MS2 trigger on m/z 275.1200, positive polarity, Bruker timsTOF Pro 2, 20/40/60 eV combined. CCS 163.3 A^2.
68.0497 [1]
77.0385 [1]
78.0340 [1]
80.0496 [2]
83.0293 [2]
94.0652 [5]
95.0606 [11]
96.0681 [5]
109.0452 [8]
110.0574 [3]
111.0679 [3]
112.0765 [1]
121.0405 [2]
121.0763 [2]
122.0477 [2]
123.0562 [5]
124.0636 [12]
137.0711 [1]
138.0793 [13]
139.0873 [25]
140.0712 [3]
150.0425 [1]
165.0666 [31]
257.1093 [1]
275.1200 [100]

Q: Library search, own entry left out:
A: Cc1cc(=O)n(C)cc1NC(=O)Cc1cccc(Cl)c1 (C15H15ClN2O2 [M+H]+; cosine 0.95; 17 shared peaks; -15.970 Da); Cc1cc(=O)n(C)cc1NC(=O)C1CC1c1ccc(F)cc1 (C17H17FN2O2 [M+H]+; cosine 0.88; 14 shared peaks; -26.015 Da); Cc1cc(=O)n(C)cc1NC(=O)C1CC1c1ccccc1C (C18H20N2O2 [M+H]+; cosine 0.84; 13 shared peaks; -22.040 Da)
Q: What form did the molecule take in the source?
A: [M+H]+
Q: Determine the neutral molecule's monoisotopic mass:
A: 274.1118
Q: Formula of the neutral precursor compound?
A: C15H15FN2O2
Q: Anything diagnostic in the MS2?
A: 109.0452 = fluorobenzyl
Q: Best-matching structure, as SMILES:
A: Fc1cccc(CC(=O)Nc2cn(C)c(=O)cc2C)c1
Q: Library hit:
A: N-(1,4-dimethyl-6-oxo-1,6-dihydropyridin-3-yl)-2-(3-fluorophenyl)acetamide
